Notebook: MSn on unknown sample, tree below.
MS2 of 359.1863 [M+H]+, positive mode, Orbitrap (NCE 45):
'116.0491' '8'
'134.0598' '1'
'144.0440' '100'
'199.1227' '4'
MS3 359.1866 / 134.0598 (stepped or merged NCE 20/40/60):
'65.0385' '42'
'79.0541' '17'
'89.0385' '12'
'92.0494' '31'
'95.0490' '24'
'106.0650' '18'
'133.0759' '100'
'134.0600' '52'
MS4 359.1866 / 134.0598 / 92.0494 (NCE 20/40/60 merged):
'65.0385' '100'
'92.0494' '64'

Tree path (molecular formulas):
C22H23N4O+, minus C14H15N3 gives C8H8NO+, minus C2H2O gives C6H6N+
FORMULA	C22H22N4O
SMILES	Cc1cc(C#N)ccc1C(=O)N1CCC(Cc2nc3ccccc3[nH]2)CC1
